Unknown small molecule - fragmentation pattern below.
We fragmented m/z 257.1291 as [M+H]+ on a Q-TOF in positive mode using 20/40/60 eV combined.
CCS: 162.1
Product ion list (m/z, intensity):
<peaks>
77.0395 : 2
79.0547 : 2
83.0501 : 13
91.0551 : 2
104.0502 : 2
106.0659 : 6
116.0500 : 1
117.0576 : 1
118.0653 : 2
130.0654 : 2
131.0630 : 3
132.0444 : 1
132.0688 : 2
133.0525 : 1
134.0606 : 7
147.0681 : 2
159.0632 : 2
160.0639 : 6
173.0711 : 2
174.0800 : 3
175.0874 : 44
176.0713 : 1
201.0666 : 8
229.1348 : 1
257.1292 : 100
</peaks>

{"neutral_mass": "256.1212", "fragments": "201.0666 C11H9N2O2+, 175.0874 C10H11N2O+, 174.0800 C10H10N2O+, 160.0639 C9H8N2O+, 83.0501 C5H7O+", "formula": "C15H16N2O2", "groups": "amide; benzene ring; pyridine", "smiles": "CC1CC1C(=O)Nc1cccc2c(=O)n(C)ccc12"}
